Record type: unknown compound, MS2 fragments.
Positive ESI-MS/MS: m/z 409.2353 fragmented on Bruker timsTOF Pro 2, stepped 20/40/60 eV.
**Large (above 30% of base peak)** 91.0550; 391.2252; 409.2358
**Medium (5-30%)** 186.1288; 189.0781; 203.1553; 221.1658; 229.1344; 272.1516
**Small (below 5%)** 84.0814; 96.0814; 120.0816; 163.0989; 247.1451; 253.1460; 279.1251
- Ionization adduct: [M+H]+
- Formula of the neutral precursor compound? C22H28N6O2
- Inferred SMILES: Cc1nn(C)c2ncc(NC(=O)NCC3(O)CCN(Cc4ccccc4)CC3)cc12
